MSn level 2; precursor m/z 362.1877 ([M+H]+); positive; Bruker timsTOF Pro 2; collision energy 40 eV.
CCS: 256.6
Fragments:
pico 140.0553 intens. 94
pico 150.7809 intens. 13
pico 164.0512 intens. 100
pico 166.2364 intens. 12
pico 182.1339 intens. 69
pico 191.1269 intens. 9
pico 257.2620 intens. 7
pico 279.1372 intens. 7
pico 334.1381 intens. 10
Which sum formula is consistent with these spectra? C19H24FN3O3
Which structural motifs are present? amide, lactam, benzene ring, piperidine, aryl fluoride
Output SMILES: CC(=O)N1CCCCC1C(=O)NC1CCCN(c2ccccc2F)C1=O
